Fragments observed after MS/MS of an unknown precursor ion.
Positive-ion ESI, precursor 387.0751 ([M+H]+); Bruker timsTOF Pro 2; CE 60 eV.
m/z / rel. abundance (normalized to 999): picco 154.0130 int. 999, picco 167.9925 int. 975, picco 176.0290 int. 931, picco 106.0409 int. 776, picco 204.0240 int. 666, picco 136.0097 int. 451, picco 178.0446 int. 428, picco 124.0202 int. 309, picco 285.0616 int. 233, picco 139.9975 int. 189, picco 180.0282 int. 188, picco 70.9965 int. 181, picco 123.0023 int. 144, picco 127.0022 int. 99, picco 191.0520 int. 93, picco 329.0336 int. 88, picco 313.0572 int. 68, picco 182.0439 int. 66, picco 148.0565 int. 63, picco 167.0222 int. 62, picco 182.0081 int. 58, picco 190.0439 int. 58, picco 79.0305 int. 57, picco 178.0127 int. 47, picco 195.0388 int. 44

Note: [M+H]+ assumed; M = 387.0751 - 1.0073 = 386.0678 Da.
How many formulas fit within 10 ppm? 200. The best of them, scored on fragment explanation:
C12H15ClN8O3S +0.5 ppm, 100%
C11H15N8O4PS +0.9 ppm, 100%
C17H14N4O5S -1.7 ppm, 100%
C18H15FN4OS2 +1.8 ppm, 100%
Fragment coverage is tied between C18H15FN4OS2 and C17H14N4O5S; the assignment is C18H15FN4OS2 (+1.8 ppm, RDBE 13).
Observed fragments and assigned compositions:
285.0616 C14H10FN4S+, loss of C4H6OS
180.0282 C9H7FNS+, loss of C9H9N3OS
154.0130 C7H5FNS+, loss of C11H11N3OS
139.9975 C6H3FNS+, loss of C12H13N3OS
127.0022 C6H4FS+, loss of C12H12N4OS
Rough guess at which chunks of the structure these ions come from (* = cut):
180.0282 *N1CCCSc2ccc(F)cc21
127.0022 *Sc1ccc(F)cc1*
Match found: C18H15FN4OS2 / Cc1nc(-c2ncccn2)sc1C(=O)N1CCCSc2ccc(F)cc21
